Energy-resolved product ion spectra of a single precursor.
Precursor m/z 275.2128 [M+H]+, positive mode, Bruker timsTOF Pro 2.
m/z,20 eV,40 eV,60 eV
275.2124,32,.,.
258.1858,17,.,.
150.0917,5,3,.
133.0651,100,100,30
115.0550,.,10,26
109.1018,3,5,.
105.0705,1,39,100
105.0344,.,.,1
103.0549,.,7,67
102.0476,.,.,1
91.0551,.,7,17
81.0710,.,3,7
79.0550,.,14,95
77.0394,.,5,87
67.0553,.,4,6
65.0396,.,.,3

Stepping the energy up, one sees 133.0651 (C9H9O+) lose its lead to 105.0705 (C8H9+).
Q: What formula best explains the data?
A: C17H26N2O
Q: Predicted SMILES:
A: C(N)C1CCC(CNC(=O)c2ccccc2CC)CC1
